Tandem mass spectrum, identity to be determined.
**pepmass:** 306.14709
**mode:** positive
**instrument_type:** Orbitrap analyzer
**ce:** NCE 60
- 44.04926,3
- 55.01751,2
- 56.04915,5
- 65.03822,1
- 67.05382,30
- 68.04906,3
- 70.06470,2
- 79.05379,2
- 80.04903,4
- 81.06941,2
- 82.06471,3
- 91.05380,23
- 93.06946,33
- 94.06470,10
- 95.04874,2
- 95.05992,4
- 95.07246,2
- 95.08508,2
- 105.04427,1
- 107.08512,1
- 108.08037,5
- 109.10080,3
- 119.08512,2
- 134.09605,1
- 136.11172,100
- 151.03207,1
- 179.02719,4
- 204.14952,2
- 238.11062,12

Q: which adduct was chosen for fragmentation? [M+H]+. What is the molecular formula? C15H20ClN5. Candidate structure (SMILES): Clc1cnn(C2CC3CCC(C2)N3CCn2cccn2)c1.
